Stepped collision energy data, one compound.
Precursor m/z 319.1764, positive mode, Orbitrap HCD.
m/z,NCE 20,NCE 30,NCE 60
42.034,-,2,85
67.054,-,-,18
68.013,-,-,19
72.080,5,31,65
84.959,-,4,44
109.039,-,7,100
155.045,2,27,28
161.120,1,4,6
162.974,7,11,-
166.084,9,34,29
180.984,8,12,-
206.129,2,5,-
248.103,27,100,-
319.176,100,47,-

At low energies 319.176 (C16H23N4O3+) dominates the spectrum; 109.039 (C5H5N2O+) does so at high energies.
ADDUCT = [M+H]+
FRAGMENTS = 248.103 C12H14N3O3+; 109.039 C5H5N2O+; 72.080 C4H10N+; 68.013 C3H2NO+; 67.054 C5H7+; 42.034 C2H4N+
FORMULA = C16H22N4O3
SMILES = COc1cc(C(=O)N2CCCC(C(=O)N3CCCC3)C2)ncn1
